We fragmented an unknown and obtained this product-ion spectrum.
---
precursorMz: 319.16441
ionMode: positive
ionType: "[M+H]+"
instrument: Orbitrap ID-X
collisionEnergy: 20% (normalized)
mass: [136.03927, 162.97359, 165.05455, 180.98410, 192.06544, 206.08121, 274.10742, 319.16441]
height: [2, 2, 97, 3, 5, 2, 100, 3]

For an [M+H]+ ion, the uncharged species has mass 319.16441 - 1.0073 = 318.1571 Da.
Searched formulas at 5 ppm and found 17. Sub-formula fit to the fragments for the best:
C15H24F2N2OS -1.9 ppm, 97%
C10H19FN8O3 +2.3 ppm, 48%
C17H22N2O4 -2.6 ppm, 98%
C8H24FN6O4P -2.9 ppm, 97%
C8H21F3N8S +2.9 ppm, 49%
Rather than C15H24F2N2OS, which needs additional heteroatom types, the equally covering C17H22N2O4 is selected (-2.6 ppm, RDBE 8).
Consistent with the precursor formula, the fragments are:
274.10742 C15H16NO4+, loss of dimethylamine or ethylamine (C2H7N)
192.06544 C10H10NO3+, loss of C7H13NO
165.05455 C9H9O3+, loss of C8H14N2O
Suggested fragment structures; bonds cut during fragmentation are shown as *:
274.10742 *C(CNC(=O)c1cc(OC)cc(OC)c1)c1ccco1
192.06544 *CNC(=O)c1cc(OC)cc(OC)c1
165.05455 *C(=O)c1cc(OC)cc(OC)c1
The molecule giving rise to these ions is COc1cc(OC)cc(C(=O)NCC(c2ccco2)N(C)C)c1 (C17H22N2O4).
Some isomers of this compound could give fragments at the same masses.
